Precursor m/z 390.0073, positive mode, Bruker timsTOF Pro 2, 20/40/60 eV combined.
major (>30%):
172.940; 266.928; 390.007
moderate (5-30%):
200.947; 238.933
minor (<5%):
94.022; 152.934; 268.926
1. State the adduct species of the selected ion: [M+H]+
2. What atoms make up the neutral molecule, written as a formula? C14H11BrF3N3O2
3. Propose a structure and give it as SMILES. O=C(c1ccc(Br)c(OC(F)(F)F)c1)N1CCCc2n[nH]cc21
4. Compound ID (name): 4-[4-bromo-3-(trifluoromethoxy)benzoyl]-2H,4H,5H,6H,7H-pyrazolo[4,3-b]pyridine
